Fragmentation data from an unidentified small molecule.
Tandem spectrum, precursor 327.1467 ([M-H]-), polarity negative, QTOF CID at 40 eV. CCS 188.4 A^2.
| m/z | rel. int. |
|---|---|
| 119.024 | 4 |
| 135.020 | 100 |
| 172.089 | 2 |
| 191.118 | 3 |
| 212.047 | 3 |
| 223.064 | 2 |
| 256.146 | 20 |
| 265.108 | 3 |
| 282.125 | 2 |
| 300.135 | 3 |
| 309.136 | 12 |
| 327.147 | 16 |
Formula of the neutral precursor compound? C17H20N4O3
Tentative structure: CC1CN(c2ccc(C(=O)Nc3ncccc3O)cn2)CC(C)O1
